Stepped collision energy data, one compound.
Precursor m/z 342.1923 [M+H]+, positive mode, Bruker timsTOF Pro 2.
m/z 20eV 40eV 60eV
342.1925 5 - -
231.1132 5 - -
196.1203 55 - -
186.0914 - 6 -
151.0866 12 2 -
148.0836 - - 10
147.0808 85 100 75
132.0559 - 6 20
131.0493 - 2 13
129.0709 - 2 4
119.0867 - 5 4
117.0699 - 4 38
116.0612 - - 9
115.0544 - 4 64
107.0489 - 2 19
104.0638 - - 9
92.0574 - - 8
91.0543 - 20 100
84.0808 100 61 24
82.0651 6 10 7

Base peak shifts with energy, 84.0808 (C5H10N+) first, then 91.0543 (C7H7+) at the top of the ramp.
1. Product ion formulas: 196.1203 C8H14N5O+, 147.0808 C10H11O+, 132.0559 C7H6N3+, 131.0493 C9H7O+, 117.0699 C9H9+, 115.0544 C9H7+, 107.0489 C7H7O+, 91.0543 C7H7+
2. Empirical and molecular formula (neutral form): C18H23N5O2
3. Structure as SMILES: COc1cccc2c1CCC2NC(=O)c1cn(C2CCNCC2)nn1
